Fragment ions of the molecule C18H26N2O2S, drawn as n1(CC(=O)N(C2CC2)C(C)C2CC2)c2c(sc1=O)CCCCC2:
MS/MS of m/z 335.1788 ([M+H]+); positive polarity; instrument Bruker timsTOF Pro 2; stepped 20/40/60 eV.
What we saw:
(93.0706 4) [C7H9+]
(98.0065 3) [C4H4NS+]
(154.0696 81) [C8H12NS+]
(182.0646 53) [C9H12NOS+]
(210.0598 100) [C10H12NO2S+]
(267.1170 17) [C13H19N2O2S+]
